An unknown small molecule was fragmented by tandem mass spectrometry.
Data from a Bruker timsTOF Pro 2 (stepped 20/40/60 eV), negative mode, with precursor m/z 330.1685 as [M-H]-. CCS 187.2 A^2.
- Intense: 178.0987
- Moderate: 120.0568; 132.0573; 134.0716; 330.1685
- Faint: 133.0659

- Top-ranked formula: C15H21N7O2
- SMILES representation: CCn1cnnc1CNC(=O)Nc1ccc(N2CCOCC2)nc1
- What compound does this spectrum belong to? 3-[(4-ethyl-4H-1,2,4-triazol-3-yl)methyl]-1-[6-(morpholin-4-yl)pyridin-3-yl]urea
